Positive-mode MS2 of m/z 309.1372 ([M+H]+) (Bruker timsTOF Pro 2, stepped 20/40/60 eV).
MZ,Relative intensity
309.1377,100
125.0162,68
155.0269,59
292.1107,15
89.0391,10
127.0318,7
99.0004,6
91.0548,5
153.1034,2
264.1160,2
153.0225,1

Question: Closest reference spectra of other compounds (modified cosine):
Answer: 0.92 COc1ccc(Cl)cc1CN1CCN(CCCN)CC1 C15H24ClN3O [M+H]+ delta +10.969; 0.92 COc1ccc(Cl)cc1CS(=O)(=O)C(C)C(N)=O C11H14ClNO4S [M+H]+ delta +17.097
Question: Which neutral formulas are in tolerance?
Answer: C13H24O6S (+1.8 ppm), C16H21ClN2O2 (+2.5 ppm), C14H17FN4O3 (+4.7 ppm), C11H22Cl2N6 (+5.3 ppm), C17H16N4O2 (+8.4 ppm); 35 CHNOPSFCl formulas within 10 ppm
Question: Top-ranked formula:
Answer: C16H21ClN2O2
Question: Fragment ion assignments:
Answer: 292.1107 C16H19ClNO2+; 155.0269 C8H8ClO+; 125.0162 C7H6Cl+
Question: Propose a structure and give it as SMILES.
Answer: COc1ccc(Cl)cc1CN1CC2CCCC2(C(N)=O)C1
